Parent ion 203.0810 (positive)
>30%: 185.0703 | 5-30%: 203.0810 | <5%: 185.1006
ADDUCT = [M+H]+
CANDIDATE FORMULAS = C8H14ClF3 (+0.5 ppm), C6H11ClN6 (+1.7 ppm), C11H10N2O2 (-2.5 ppm), C6H10F4N2O (+3.9 ppm)
FORMULA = C11H10N2O2
FRAGMENTS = 185.0703 C11H9N2O+
GROUPS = carboxylic acid; benzene ring; pyrazole
SMILES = Cc1ccn(-c2ccccc2C(=O)O)n1
NAME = 2-(3-methyl-1H-pyrazol-1-yl)benzoic acid
INSTRUMENT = Orbitrap ID-X
COLLISION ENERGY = NCE 20
